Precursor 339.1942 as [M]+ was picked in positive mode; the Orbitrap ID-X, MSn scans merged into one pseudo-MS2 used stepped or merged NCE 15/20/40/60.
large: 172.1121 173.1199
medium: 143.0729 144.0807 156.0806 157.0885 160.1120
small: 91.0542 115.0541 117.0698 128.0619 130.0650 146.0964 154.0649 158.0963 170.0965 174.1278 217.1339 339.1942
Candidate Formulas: C20H25N3O2 (+0.2 ppm), C15H28F3N3S (-2.5 ppm), C18H30NO3P (-4.7 ppm), C13H22FN9O (+4.8 ppm); 14 CHNOPSFCl formulas within 5 ppm
Formula: C20H25N3O2
Precursor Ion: C20H25N3O2+
Rdbe: 10
Smiles: COc1ccccc1NC(=O)NCCc1ccc2c(c1)CCCN2C
